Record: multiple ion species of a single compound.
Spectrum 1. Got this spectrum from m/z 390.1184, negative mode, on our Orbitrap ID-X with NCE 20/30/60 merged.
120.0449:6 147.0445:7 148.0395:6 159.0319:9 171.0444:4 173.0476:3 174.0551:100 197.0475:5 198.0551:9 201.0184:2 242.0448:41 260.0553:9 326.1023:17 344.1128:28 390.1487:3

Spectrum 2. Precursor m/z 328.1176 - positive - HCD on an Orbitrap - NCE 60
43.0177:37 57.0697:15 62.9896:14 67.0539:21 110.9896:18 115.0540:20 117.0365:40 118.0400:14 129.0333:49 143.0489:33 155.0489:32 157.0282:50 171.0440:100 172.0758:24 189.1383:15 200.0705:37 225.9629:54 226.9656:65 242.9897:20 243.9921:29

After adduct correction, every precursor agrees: 345.1202 from 390.1184 as [M+HCOO]-; 345.1209 from 328.1176 as [M+H-H2O]+.
Formula: C18H19NO6
Fragments: from the [M+H-H2O]+ precursor, 200.0705 C12H10NO2+; 171.0440 C11H7O2+; 155.0489 C11H7O+; 129.0333 C9H5O+; 43.0177 C2H3O+
Smiles: CC1=C(C(=O)OCC2CCCO2)C2(O)C(=O)c3ccccc3C2(O)N1
